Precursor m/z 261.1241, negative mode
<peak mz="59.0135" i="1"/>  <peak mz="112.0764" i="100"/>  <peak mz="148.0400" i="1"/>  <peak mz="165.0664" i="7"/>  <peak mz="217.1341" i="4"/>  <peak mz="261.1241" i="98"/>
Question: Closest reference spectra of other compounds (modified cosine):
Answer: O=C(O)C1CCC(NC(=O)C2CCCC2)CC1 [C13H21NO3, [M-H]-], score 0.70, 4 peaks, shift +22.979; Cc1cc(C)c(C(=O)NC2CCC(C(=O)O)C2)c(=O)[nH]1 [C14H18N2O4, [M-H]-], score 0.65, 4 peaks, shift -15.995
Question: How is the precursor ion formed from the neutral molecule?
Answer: [M-H]-
Question: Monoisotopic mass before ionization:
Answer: 262.1317
Question: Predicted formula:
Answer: C14H18N2O3
Question: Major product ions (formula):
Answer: 217.1341 C13H17N2O-, 165.0664 C8H9N2O2-, 112.0764 C6H10NO-
Question: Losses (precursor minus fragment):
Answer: CO2 (carbon dioxide) to 217.1341
Question: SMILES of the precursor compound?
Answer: O=C(NC(CC(=O)O)c1ccccn1)C1CCCC1
Question: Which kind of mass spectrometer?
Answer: Orbitrap ID-X
Question: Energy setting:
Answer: 20% (normalized)
